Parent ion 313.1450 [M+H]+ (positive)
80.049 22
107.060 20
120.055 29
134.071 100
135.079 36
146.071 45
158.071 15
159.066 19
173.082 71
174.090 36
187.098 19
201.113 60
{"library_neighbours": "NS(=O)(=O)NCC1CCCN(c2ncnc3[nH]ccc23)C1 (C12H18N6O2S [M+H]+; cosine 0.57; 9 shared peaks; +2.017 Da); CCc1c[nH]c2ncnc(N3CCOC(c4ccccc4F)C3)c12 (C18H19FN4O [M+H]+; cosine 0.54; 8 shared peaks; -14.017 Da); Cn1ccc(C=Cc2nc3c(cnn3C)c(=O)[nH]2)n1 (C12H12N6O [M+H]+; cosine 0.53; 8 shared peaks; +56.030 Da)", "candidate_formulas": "C12H17F5N4 (+1.2 ppm), C13H26Cl2N2O2 (+1.9 ppm), C9H18F6N4O (-2.4 ppm), C10H25N4O3PS (-2.5 ppm), C17H17FN4O (-2.9 ppm); 18 CHNOPSFCl formulas within 5 ppm", "formula": "C17H17FN4O", "smiles": "Fc1ccc(OCCNc2nccn3nc(C4CC4)cc23)cc1", "name": "2-cyclopropyl-N-[2-(4-fluorophenoxy)ethyl]pyrazolo[1,5-a]pyrazin-4-amine", "instrument": "Orbitrap ID-X", "collision_energy": "NCE 60"}
